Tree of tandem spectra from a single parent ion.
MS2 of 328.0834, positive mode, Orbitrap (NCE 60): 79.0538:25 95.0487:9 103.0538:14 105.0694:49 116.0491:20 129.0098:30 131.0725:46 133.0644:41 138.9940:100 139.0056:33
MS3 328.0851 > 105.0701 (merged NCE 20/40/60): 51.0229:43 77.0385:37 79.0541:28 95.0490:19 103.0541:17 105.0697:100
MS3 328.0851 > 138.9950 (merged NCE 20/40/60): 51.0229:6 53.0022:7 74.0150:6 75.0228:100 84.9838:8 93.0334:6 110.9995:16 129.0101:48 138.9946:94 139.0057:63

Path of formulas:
C17H15ClN3O2+ -(C9H6ClN3O2)-> C8H9+
C17H15ClN3O2+ -(C10H11N3O)-> C7H4ClO+
- Precursor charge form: [M+H]+
- Which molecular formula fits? C17H14ClN3O2
- Enter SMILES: Cc1ccc(-c2nonc2NC(=O)c2cccc(Cl)c2)cc1C
